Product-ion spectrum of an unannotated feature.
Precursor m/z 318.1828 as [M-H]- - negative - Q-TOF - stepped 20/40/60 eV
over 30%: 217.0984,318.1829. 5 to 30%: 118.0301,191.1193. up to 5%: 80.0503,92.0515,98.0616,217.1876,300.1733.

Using [M-H]-, the arithmetic 318.1828 + 1.0073 gives 319.1901 Da for M.
Of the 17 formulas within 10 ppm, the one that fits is C17H25N3O3 (+1.5 ppm, RDBE 7).
With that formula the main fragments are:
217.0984 C12H13N2O2-, loss of C5H11NO
191.1193 C11H15N2O-, loss of C6H9NO2
118.0301 C7H4NO-, loss of C10H20N2O2
98.0616 C5H8NO-, loss of C12H16N2O2
Fragment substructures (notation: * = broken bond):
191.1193 *Nc1cccc(C(=O)NC(C)(C)C)c1
Result: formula C17H25N3O3, SMILES CC(C)(C)NC(=O)c1cccc(NC(=O)N2CCCC(O)C2)c1
